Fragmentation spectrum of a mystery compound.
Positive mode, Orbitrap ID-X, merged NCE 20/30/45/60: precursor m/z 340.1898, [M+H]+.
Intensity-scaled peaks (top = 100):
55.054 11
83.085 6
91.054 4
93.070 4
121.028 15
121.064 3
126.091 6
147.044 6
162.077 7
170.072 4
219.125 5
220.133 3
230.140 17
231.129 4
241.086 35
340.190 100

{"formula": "C21H25NO3", "rdbe": "10", "smiles": "CC1CCN(C(=O)c2cccc(OCCOc3ccccc3)c2)CC1", "name": "4-methyl-1-[3-(2-phenoxyethoxy)benzoyl]piperidine"}
